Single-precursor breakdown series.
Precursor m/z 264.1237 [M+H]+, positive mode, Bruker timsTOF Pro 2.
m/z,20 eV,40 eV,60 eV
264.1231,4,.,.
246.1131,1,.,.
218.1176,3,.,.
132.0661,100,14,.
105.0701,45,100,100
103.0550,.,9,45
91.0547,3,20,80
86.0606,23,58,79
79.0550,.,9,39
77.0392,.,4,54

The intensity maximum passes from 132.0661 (C5H10NO3+) at low energy to 105.0701 (C8H9+) at high energy.
FRAGMENTS: 132.0661 C5H10NO3+, 105.0701 C8H9+, 103.0550 C8H7+, 91.0547 C7H7+, 86.0606 C4H8NO+, 79.0550 C6H7+, 77.0392 C6H5+
FORMULA: C14H17NO4
SMILES: C1OCCN(C(=O)CCc2ccccc2)C1C(=O)O
